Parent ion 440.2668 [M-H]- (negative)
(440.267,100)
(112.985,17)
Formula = C24H35N5O3
Instrument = Orbitrap ID-X
Collision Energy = NCE 20%
